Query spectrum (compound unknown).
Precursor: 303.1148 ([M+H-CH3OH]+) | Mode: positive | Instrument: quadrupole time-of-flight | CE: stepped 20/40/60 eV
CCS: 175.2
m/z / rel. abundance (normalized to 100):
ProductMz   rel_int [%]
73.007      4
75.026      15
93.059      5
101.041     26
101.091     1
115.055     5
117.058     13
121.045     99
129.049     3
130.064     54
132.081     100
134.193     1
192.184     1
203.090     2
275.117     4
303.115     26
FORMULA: C17H19FN2O4
RDBE: 9
GROUPS: amide, alcohol, methoxy, benzene ring, aryl fluoride
SMILES: COC(C)(C(=O)N1CC(c2cc(CO)on2)C1)c1ccccc1F
